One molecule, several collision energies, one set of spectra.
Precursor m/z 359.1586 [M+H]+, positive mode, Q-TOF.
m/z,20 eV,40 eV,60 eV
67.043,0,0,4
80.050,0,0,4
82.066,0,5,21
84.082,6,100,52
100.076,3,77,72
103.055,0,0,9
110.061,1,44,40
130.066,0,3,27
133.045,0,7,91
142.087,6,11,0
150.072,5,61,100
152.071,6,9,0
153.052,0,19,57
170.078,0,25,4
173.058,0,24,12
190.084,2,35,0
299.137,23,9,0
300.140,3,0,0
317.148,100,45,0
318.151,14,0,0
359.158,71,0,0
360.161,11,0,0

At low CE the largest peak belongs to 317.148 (C15H20F3N2O2+); by high CE, 150.072 (C9H9FN+) is largest.
1. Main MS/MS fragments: 317.148 C15H20F3N2O2+, 299.137 C15H18F3N2O+, 190.084 C9H11F3N+, 173.058 C9H8F3+, 150.072 C9H9FN+, 142.087 C7H12NO2+, 130.066 C9H8N+, 110.061 C6H8NO+
2. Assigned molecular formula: C17H21F3N2O3
3. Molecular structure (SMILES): CC(=O)N1CCCC(O)(C(=O)NCCc2ccccc2C(F)(F)F)C1
